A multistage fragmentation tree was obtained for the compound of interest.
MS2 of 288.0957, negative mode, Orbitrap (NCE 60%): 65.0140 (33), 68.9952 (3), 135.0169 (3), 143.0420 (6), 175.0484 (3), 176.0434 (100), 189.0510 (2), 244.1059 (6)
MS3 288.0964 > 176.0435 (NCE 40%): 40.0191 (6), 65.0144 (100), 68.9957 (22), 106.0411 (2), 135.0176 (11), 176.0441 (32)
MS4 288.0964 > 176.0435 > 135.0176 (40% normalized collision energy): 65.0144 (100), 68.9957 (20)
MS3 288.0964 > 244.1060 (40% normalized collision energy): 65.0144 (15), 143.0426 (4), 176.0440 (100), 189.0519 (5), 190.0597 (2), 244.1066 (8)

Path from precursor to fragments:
C12H13F3N3O2- -(C6H8O2)-> C6H5F3N3- -(C2H3N)-> C4H2F3N2-
C12H13F3N3O2- -(CO2)-> C11H13F3N3-
Adduct	[M-H]-
Formula	C12H14F3N3O2
Name	(3R)-1-[2-methyl-6-(trifluoromethyl)pyrimidin-4-yl]piperidine-3-carboxylic acid
Smiles	Cc1nc(N2CCCC(C(=O)O)C2)cc(C(F)(F)F)n1
